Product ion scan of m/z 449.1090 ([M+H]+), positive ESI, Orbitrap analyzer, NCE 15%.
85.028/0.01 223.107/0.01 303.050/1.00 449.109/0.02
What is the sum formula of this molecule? C21H20O11. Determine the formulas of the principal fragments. 303.050 C15H11O7+. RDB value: 12. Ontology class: Flavonoid glycosides. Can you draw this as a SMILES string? CC1OC(Oc2cc(O)c3c(=O)c(O)c(-c4ccc(O)cc4)oc3c2O)C(O)C(O)C1O. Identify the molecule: Rhodionin. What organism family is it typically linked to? Crassulaceae.
